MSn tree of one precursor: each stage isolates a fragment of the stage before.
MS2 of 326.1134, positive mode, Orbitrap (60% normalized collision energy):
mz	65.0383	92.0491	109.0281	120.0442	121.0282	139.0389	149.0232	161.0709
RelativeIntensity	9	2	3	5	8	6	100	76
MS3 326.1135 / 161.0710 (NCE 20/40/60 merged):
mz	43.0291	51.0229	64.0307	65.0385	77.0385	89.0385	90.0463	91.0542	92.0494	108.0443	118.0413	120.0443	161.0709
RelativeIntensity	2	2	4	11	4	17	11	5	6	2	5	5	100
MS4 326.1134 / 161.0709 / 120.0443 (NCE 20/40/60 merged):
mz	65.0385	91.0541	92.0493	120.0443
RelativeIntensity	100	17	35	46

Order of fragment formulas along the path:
C17H16N3O4+, minus C8H7NO3 gives C9H9N2O+, minus C2H3N gives C7H6NO+
Anyone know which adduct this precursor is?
[M+H]+
Which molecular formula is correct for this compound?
C17H15N3O4
Proposed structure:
c12ccc(C(=O)NCc3cc(-c4ccco4)n(C)n3)cc1OCO2
